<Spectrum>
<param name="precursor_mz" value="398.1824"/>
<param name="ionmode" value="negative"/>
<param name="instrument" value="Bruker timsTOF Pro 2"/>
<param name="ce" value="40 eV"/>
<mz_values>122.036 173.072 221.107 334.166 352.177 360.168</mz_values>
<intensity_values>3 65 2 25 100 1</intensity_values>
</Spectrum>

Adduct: [M+HCOO]-
Formula: C19H23N5O2
Smiles: Cn1cnnc1C1CC(O)C(CNC(=O)c2cn(C)c3ccccc23)C1
